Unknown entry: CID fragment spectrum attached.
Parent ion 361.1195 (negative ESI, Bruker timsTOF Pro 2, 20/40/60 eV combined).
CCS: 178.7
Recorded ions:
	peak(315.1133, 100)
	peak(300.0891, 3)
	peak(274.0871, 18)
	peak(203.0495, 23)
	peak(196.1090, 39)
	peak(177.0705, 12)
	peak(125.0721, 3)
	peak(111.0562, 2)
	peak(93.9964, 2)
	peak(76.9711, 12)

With [M+HCOO]- as the ion type, we get M = 361.1195 - 44.9982 = 316.1213.
Mass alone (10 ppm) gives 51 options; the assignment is C12H20N4O4S, error +2.4 ppm, RDBE 5.
Working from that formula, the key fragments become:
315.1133 C12H19N4O4S-, loss of formic acid from the adduct (CH2O2)
274.0871 C10H16N3O4S-, loss of C3H5NO2
203.0495 C7H11N2O3S-, loss of C6H10N2O3
196.1090 C9H14N3O2-, loss of C4H7NO4S
177.0705 C6H13N2O2S-, loss of C7H8N2O4
76.9711 CHO2S-, loss of C12H20N4O4
Best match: 3-(3,5-dimethyl-1,2-oxazol-4-yl)-1-{[(2R)-1-methanesulfonylpyrrolidin-2-yl]methyl}urea (C12H20N4O4S), SMILES Cc1noc(C)c1NC(=O)NCC1CCCN1S(C)(=O)=O
Be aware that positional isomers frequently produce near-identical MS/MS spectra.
